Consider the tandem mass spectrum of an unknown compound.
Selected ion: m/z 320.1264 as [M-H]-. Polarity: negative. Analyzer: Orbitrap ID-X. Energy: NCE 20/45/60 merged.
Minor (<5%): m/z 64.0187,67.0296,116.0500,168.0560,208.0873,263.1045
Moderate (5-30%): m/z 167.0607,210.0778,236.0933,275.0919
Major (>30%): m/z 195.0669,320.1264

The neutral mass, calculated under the [M-H]- assumption, is 320.1264 + 1.0073 = 321.1337 Da.
5 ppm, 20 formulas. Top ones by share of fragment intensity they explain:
C8H16F5N7O +0.1 ppm, 86%
C16H15N7O -0.4 ppm, 100%
C13H16FN7O2 -4.0 ppm, 87%
In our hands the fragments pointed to C16H15N7O: -0.4 ppm, RDBE 13.
Peak-by-peak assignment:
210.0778 C11H8N5-, loss of C5H6N2O
195.0669 C11H7N4-, loss of C5H7N3O
Substructure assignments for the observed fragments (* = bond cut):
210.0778 *Nc1ccc2nnc(-c3ccccc3)n2n1
195.0669 *c1ccc2nnc(-c3ccccc3)n2n1
Output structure OCCn1cc(Nc2ccc3nnc(-c4ccccc4)n3n2)cn1, formula C16H15N7O.
